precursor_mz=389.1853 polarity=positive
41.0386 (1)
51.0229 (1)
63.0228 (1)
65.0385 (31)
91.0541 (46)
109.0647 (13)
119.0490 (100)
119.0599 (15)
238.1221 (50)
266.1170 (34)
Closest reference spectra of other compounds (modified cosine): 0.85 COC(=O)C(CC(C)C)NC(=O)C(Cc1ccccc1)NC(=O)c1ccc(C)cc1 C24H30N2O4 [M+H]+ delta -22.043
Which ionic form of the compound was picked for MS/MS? [M+H]+
Neutral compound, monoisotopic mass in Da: 388.1787
Formula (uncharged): C24H24N2O3
Major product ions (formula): 266.1170 C17H16NO2+; 238.1221 C16H16NO+; 119.0490 C8H7O+; 109.0647 C7H9O+; 91.0541 C7H7+; 65.0385 C5H5+
Signature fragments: 91.0541 = benzyl/tropylium
Structure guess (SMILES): COc1ccc(NC(=O)C(Cc2ccccc2)NC(=O)c2ccc(C)cc2)cc1
MS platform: Orbitrap ID-X, MSn scans merged into one pseudo-MS2
Which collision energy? stepped or merged NCE 15/20/40/60
